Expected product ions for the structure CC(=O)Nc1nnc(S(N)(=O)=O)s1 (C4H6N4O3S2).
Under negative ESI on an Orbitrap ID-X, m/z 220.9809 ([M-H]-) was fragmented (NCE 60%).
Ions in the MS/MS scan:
41.0143 25
57.9756 50
61.9705 33 NOS-
63.9623 13 O2S-
79.9812 30 H2NO2S-
83.0251 100
